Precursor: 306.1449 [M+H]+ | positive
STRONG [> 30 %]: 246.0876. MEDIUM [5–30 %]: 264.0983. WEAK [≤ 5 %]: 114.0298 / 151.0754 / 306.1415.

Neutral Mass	305.1376
Formula	C15H19N3O4
Neutral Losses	C3H6 (propene) to 264.0983
Rdbe	8
Smiles	COc1ccccc1C(O)Cn1cnc(C(=O)OC(C)C)n1
Instrument	Orbitrap ID-X
Collision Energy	NCE 20
